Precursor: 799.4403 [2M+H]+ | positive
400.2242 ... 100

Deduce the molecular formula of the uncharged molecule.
C22H29N3O4
Write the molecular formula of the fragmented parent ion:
C44H59N6O8+
Hydrogen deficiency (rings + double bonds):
10
MS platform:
Bruker timsTOF Pro 2
Which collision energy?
20 eV
CCS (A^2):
276.1
